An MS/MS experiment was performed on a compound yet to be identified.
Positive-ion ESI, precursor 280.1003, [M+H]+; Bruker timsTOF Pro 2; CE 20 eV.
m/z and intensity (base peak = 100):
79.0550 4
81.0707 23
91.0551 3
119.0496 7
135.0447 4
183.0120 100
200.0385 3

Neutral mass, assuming [M+H]+: 280.1003 - 1.0073 = 279.0930 Da.
Of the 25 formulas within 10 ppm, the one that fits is C14H17NO3S (+0.4 ppm, RDBE 7).
Annotated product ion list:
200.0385 C8H10NO3S+, loss of C6H8
183.0120 C8H7O3S+, loss of C6H11N
119.0496 C8H7O+, loss of C6H11NO2S
81.0707 C6H9+, loss of C8H9NO3S
79.0550 C6H7+, loss of C8H11NO3S
Proposed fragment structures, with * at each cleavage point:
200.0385 *NS(=O)(=O)c1cccc2c1OCC2
183.0120 *S(=O)(=O)c1cccc2c1OCC2
119.0496 *c1cccc2c1OCC2
81.0707 *C1CC2CC2C1
What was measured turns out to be O=S(=O)(NC1CC2CC2C1)c1cccc2c1OCC2, i.e. C14H17NO3S.
